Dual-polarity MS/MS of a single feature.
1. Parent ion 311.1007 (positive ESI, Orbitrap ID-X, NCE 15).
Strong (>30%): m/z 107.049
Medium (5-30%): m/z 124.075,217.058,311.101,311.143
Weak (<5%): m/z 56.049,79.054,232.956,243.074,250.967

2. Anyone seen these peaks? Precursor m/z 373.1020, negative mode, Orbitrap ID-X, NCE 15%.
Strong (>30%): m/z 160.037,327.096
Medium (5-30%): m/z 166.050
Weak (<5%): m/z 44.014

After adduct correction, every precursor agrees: 328.1040 from 311.1007 as [M+H-H2O]+; 328.1038 from 373.1020 as [M+HCOO]-.
Question: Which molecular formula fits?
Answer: C15H15F3N2O3
Question: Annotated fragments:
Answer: from the [M+H-H2O]+ precursor, 243.074 C11H10F3N2O+; 217.058 C9H8F3N2O+; 124.075 C7H10NO+; 107.049 C7H7O+; 56.049 C3H6N+
Question: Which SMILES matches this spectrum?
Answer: O=C(NCCC(O)c1ccco1)Nc1ccc(C(F)(F)F)cc1
